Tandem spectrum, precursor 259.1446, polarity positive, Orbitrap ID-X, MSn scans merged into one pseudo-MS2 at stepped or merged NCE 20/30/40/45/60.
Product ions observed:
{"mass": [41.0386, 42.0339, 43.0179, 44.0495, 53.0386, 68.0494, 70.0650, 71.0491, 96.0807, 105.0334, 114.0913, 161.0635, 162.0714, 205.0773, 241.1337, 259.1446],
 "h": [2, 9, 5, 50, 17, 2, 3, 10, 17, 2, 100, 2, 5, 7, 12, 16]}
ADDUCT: [M+H]+
NEUTRAL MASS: 258.1368
NEUTRAL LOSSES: H2O (water) to 241.1337
FORMULA: C15H18N2O2
RDBE: 8
SMILES: OC1CCN(Cc2cc(-c3ccccc3)on2)CC1
